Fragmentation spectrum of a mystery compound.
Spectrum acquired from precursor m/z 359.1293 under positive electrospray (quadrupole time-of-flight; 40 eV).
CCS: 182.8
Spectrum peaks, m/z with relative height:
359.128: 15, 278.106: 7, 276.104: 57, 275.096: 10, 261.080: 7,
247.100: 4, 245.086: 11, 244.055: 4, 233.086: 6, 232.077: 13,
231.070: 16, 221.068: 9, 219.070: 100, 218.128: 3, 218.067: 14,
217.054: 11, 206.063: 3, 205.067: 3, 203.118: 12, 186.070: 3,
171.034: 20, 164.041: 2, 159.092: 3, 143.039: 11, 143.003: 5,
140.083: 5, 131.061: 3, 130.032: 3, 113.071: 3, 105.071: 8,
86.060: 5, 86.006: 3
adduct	[M+H]+
formula	C16H18N6O2S
name	4-[4-(4-methylphenyl)-5-{[(1,2,4-oxadiazol-3-yl)methyl]sulfanyl}-4H-1,2,4-triazol-3-yl]morpholine
smiles	Cc1ccc(-n2c(SCc3ncon3)nnc2N2CCOCC2)cc1
